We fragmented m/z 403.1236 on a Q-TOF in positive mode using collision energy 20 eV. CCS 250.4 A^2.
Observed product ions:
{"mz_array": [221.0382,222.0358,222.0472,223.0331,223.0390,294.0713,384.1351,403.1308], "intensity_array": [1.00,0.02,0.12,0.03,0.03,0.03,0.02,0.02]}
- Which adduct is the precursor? [M+H]+
- Candidate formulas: C17H13F3N8O (-0.3 ppm), C19H19FN4O3S (+0.3 ppm), C20H23N2O3PS (-0.9 ppm), C19H17ClF2N6 (-2.0 ppm), C16H17F3N4O5 (+3.0 ppm); 183 CHNOPSFCl formulas within 10 ppm
- Which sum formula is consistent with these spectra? C19H19FN4O3S
- Peak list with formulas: 221.0382 C10H9N2O2S+
- What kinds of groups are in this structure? amide, benzene ring, thiophene, pyrimidine, aryl fluoride
- Give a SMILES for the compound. Cc1sc2ncn(CC(=O)N(C)CC(=O)Nc3ccc(F)cc3)c(=O)c2c1C
